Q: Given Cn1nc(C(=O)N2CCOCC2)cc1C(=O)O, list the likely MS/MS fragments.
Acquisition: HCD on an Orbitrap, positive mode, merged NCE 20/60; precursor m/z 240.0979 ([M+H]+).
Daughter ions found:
42.034 53 C2H4N+
54.034 33 C3H4N+
70.029 306 C3H4NO+
81.045 93 C4H5N2+
109.040 36 C5H5N2O+
114.055 91 C5H8NO2+
127.050 30 C5H7N2O2+
137.034 42 C6H5N2O2+
153.029 35 C6H5N2O3+
171.040 82
177.077 42
222.088 30 C10H12N3O3+
240.098 999 C10H14N3O4+
